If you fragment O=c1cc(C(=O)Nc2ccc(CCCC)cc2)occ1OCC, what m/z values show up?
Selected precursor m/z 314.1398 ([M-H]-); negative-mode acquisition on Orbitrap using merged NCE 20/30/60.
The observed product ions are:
strong (>30%): 82.0052 110.0000 139.0390
medium (5-30%): 41.9979 118.0289 146.0237 314.1384
weak (<5%): 111.0443
